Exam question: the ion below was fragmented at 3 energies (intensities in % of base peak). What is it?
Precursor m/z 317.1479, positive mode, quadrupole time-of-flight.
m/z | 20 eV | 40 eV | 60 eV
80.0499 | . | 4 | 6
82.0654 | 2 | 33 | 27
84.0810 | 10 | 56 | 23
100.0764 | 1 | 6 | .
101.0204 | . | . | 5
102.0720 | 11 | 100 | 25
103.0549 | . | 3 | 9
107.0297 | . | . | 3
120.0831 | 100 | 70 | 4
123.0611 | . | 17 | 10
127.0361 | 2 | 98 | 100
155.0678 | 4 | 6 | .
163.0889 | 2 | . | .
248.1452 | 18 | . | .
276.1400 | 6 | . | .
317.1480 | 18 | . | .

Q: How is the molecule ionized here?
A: [M+H]+
Q: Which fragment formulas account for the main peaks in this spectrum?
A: 120.0831 C5H11FNO+, 102.0720 C5H9FN+, 84.0810 C5H10N+, 82.0654 C5H8N+
Q: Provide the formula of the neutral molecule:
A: C15H19F3N2O2
Q: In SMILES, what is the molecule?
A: CCC(NC(=O)N1CC(F)CC1CO)c1ccc(F)cc1F
